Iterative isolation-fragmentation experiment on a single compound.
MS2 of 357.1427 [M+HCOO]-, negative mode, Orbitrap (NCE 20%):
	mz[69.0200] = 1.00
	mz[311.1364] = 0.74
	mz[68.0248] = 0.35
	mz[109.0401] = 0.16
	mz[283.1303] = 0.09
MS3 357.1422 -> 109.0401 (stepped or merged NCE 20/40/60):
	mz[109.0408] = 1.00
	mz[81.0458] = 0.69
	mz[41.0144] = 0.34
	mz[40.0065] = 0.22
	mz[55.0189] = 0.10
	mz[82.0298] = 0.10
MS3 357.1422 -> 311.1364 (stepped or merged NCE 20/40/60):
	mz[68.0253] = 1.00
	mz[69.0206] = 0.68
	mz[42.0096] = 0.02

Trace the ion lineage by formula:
C15H17N8O3- -(CH2O2)-> C14H15N8O-
formula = C14H16N8O
smiles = O=C(CCCn1cnnn1)Nc1ccc(Cn2cncn2)cc1
